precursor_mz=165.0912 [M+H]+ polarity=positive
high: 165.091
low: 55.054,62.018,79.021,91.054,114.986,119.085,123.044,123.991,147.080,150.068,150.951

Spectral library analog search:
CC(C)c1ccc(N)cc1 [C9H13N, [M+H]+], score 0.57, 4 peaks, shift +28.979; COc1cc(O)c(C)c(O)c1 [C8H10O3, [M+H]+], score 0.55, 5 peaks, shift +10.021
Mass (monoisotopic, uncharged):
164.0837
Which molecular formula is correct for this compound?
C10H12O2
What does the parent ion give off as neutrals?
C3H6 (propene) to 123.044
SMILES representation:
CC(C)c1cccc(O)c(=O)c1
Can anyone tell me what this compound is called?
hinokitiol
Reported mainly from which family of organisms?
Cupressaceae
Instrument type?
Orbitrap ID-X
CE:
20% (normalized)
